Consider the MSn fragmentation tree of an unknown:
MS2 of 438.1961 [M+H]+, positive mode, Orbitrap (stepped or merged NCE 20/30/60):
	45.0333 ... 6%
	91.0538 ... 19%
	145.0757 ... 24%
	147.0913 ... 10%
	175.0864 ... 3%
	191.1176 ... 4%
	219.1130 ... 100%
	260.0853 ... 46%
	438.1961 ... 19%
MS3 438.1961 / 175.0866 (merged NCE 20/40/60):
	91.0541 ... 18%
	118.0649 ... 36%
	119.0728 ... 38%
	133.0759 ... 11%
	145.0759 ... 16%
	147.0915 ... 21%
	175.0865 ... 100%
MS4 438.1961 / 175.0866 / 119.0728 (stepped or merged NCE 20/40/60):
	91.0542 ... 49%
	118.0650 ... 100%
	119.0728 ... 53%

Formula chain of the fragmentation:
C23H28N5O2S+, minus C13H17N3OS gives C10H11N2O+, minus C2H2NO gives C8H9N+
1. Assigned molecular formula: C23H27N5O2S
2. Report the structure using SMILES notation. c1ccc(N2CCOCC2)c(NC(=O)CSc2nnc(Cc3ccccc3)n2CC)c1
